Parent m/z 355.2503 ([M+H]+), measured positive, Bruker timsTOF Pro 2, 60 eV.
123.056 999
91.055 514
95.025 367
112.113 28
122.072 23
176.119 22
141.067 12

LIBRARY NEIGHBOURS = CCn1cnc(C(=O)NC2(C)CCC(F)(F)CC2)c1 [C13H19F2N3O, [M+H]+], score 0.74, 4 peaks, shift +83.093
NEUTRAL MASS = 354.2420
FORMULA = C21H30N4O
NAME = 1-benzyl-4-(1-ethyl-1H-imidazole-4-carbonyl)-2,2,5,5-tetramethylpiperazine
SMILES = CCn1cnc(C(=O)N2CC(C)(C)N(Cc3ccccc3)CC2(C)C)c1
